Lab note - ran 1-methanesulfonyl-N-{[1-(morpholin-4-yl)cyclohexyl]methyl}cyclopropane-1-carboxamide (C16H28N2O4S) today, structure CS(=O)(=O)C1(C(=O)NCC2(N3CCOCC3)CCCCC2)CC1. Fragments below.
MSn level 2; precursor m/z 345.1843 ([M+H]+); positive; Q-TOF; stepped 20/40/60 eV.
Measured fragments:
m/z 88.0766 (0.324)(C4H10NO+) 93.0707 (0.027)(C7H9+) 95.0865 (0.366)(C7H11+) 147.0119 (0.385)(C5H7O3S+) 164.0385 (0.204)(C5H10NO3S+) 258.1167 (0.276)(C12H20NO3S+) 345.1846 (1.000)(C16H29N2O4S+).
Collision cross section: 176.9
